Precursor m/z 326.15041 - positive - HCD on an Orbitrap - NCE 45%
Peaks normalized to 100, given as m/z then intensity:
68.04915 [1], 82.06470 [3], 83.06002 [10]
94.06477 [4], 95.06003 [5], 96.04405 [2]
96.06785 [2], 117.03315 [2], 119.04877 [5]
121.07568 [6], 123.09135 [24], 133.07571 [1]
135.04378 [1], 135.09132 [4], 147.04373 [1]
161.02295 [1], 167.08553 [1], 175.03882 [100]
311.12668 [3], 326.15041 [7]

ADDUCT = [M+H]+
NEUTRAL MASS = 325.1426
FORMULA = C18H19N3O3
FRAGMENTS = 175.03882 C10H7O3+; 123.09135 C7H11N2+; 121.07568 C7H9N2+; 119.04877 C8H7O+; 83.06002 C4H7N2+
GROUPS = amide; methoxy; benzene ring; furan; imidazole
SMILES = COc1cccc2cc(C(=O)N3CC(Cn4ccnc4C)C3)oc12
